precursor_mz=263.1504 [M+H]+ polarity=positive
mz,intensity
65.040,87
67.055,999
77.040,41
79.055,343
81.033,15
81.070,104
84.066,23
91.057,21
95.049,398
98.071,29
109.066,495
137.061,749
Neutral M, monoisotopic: 262.1430
Composition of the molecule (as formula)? C13H18N4O2
Functional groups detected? amide; furan
Known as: N-[(4-ethyl-4H-1,2,4-triazol-3-yl)methyl]-2,4,5-trimethylfuran-3-carboxamide
Enter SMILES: CCn1cnnc1CNC(=O)c1c(C)oc(C)c1C
MS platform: Bruker timsTOF Pro 2
Which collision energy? 60 eV
Collision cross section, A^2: 164.2
